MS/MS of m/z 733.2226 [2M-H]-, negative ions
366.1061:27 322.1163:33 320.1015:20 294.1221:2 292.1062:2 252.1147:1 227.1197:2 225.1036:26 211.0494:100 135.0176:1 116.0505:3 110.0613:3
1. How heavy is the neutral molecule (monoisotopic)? 367.1144
2. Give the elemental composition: C17H16F3N3O3
3. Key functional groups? carboxylic acid; amide; benzene ring; piperidine; pyrazole; trifluoromethyl
4. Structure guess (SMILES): O=C(O)C1CCCCN1C(=O)c1ccc(-n2ccc(C(F)(F)F)n2)cc1
5. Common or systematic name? 1-{4-[3-(trifluoromethyl)-1H-pyrazol-1-yl]benzoyl}piperidine-2-carboxylic acid
6. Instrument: Bruker timsTOF Pro 2
7. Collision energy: 60 eV
8. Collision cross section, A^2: 259.5
